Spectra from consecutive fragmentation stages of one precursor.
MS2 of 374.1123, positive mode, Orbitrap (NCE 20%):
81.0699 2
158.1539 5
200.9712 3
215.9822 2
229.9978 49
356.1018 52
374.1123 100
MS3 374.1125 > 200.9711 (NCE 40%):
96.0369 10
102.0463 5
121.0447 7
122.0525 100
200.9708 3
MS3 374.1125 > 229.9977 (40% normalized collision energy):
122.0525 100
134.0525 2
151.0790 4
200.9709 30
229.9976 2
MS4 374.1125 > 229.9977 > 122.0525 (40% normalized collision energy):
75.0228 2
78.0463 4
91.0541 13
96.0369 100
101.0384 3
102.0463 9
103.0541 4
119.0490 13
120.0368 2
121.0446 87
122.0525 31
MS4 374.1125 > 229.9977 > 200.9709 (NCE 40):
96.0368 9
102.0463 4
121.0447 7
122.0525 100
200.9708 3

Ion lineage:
C17H26BrFNO2+ -(C9H19NO2)-> C8H7BrF+
C17H26BrFNO2+ -(C8H16O2)-> C9H10BrFN+ -(CH3BrN)-> C8H7F+
C17H26BrFNO2+ -(C8H16O2)-> C9H10BrFN+ -(CH3N)-> C8H7BrF+
Which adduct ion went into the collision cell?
[M+H]+
What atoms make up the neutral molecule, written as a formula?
C17H25BrFNO2
Candidate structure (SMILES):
OCC(CNCC(O)c1ccc(F)c(Br)c1)CC1CCCC1
